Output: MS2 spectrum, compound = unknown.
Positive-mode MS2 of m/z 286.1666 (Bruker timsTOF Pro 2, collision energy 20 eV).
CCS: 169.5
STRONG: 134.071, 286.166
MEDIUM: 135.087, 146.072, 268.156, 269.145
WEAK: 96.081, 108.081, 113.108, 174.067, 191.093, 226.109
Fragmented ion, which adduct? [M+H]+. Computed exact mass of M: 285.1590. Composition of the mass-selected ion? C15H20N5O+. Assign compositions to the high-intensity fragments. 268.156 C15H18N5+; 146.072 C8H8N3+; 134.071 C7H8N3+. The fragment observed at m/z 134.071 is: C7H8N3+. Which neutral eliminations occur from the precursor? H2O (water) to 268.156. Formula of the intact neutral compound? C15H19N5O. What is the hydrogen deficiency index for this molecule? 9. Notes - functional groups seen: amide, primary amine, pyridine, pyrrolidine, pyrazole. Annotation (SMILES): Cc1nn(CC(=O)N2CC3CCC3(N)C2)c2ncccc12. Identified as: rac-1-[(1R,5S)-1-amino-3-azabicyclo[3.2.0]heptan-3-yl]-2-{3-methyl-1H-pyrazolo[3,4-b]pyridin-1-yl}ethan-1-one.
